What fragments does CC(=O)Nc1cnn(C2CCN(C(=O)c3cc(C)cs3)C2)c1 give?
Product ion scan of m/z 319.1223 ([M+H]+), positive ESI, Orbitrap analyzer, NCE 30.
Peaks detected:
125.0053 (100) [C6H5OS+], 179.0927 (17) [C8H11N4O+], 180.9840 (3), 194.0633 (7) [C10H12NOS+], 221.1034 (5) [C10H13N4O2+], 319.1223 (4) [C15H19N4O2S+]
